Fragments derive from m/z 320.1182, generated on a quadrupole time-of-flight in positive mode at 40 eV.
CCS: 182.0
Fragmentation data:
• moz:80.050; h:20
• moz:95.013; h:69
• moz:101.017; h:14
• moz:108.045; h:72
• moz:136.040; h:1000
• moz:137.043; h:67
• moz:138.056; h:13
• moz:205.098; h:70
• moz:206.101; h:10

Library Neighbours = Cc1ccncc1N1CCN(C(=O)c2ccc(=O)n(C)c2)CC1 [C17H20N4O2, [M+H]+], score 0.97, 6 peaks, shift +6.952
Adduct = [M+H]+
Candidate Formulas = C14H17N5O2S (+2.0 ppm), C13H19ClF5N (-5.3 ppm), C9H17F4N5OS (+6.0 ppm), C11H23F2NO3S2 (+6.8 ppm); 53 CHNOPSFCl formulas within 10 ppm
Formula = C14H17N5O2S
Smiles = Cc1nsc(N2CCN(C(=O)c3ccc(=O)n(C)c3)CC2)n1
Name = 1-methyl-5-[4-(3-methyl-1,2,4-thiadiazol-5-yl)piperazine-1-carbonyl]-1,2-dihydropyridin-2-one
